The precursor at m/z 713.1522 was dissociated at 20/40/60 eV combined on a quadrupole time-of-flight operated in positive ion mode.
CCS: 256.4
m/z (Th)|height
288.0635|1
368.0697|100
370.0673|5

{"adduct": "[2M+Na]+", "formula": "C15H20ClNO4S"}
